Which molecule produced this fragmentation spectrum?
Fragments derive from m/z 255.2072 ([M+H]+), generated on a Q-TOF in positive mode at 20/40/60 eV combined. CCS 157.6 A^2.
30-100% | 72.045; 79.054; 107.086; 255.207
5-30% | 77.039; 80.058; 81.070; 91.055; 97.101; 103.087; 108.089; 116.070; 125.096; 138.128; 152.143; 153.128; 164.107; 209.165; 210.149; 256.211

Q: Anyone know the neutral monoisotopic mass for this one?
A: 254.1994
Q: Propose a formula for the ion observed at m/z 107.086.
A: C8H11+
Q: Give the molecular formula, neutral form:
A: C14H26N2O2
Q: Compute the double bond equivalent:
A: 3
Q: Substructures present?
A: urea
Q: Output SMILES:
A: CCOC1CC(N(C)C(=O)N(C)C)C12CCCC2
